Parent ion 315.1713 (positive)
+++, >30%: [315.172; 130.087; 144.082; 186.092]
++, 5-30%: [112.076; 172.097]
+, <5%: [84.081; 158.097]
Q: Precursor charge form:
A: [M+H]+
Q: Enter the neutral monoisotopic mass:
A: 314.1630
Q: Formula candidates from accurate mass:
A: C11H28ClN4O2P (+0.6 ppm), C8H23FN8O2S (-2.7 ppm), C18H22N2O3 (+3.1 ppm), C12H24F2N2O5 (-4.2 ppm), C18H25ClF2 (+8.7 ppm); 36 CHNOPSFCl formulas within 10 ppm
Q: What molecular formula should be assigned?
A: C18H22N2O3
Q: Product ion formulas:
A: 186.092 C12H12NO+, 172.097 C8H14NO3+, 144.082 C10H10N+, 130.087 C6H12NO2+, 112.076 C6H10NO+
Q: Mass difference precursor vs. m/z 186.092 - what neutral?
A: C6H11NO2
Q: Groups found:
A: carboxylic acid, amide, benzene ring, indole, pyrrolidine
Q: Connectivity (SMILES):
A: Cc1cccc2c(CCC(=O)N3CCC(C)(C(=O)O)C3)c[nH]c12
Q: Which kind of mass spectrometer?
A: Bruker timsTOF Pro 2
Q: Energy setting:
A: 20 eV
Q: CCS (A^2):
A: 174.8
